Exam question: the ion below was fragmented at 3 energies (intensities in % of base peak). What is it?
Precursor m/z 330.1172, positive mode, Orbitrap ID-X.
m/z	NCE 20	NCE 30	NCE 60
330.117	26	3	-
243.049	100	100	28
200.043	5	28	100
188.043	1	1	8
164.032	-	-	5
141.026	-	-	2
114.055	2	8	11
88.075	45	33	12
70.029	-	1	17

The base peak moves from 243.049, C9H6F3N4O+, at the lowest energy to 200.043, C8H5F3N3+, at the highest.
adduct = [M+H]+
fragments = 243.049 C9H6F3N4O+, 200.043 C8H5F3N3+, 114.055 C5H8NO2+, 88.075 C4H10NO+, 70.029 C3H4NO+
formula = C13H14F3N5O2
smiles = O=C(NCc1nnc2cc(C(F)(F)F)ccn12)N1CCOCC1
